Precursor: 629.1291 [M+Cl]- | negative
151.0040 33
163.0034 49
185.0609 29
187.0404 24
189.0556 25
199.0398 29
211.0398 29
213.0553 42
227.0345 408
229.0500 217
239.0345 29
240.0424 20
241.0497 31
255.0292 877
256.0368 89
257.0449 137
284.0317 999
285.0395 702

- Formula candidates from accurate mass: C14H35Cl2F2N10O5PS (+0.3 ppm), C27H30O15 (+2.1 ppm), C21H36Cl2F4O10 (-4.2 ppm); 447 CHNOPSFCl formulas within 5 ppm
- Formula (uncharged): C27H30O15
- Which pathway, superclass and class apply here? Shikimates and Phenylpropanoids > Flavonoids > Flavonols
- Identify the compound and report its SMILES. CC1OC(OCC2OC(Oc3c(-c4ccc(O)cc4)oc4cc(O)cc(O)c4c3=O)C(O)C(O)C2O)C(O)C(O)C1O
- Library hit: Nicotiflorin
- Reported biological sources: Ginkgo biloba, Camellia sinensis and 136 more
- Instrument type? Orbitrap ID-X
- Collision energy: NCE 60%
